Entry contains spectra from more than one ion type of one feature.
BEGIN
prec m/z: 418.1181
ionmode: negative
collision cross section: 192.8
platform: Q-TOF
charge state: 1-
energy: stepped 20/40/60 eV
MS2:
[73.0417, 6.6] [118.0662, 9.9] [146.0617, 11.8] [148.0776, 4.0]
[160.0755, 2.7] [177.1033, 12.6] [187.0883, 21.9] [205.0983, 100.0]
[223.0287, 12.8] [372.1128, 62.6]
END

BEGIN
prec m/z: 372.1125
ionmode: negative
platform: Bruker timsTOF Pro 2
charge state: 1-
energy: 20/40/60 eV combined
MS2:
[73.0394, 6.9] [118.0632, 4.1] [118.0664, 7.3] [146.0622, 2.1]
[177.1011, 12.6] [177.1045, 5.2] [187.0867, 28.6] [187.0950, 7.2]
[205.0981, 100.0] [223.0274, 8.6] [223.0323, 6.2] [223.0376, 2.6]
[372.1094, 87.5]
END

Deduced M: 373.1199 from 418.1181 as [M+HCOO]-; 373.1198 from 372.1125 as [M-H]-.
FORMULA: C19H20ClN3O3
FRAGMENTS: from the [M-H]- precursor, 223.0274 C10H8ClN2O2-, 205.0981 C11H13N2O2-, 187.0950 C7H13N3O3-, 187.0867 C11H11N2O-, 118.0664 C8H8N-
SMILES: C(NC(=O)NCc1ccc(Cl)cc1)C(=O)NC1c2ccccc2CC1O
